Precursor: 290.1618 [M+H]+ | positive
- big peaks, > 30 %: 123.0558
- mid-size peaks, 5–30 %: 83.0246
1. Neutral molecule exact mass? 289.1539
2. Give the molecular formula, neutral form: C14H19N5O2
3. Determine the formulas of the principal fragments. 123.0558 C6H7N2O+; 83.0246 C3H3N2O+
4. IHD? 8
5. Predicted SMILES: Cc1cc(C(=O)N2CCC(c3nc(C)no3)CC2)n(C)n1
6. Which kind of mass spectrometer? Bruker timsTOF Pro 2
7. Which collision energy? 40 eV
8. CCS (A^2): 173.8
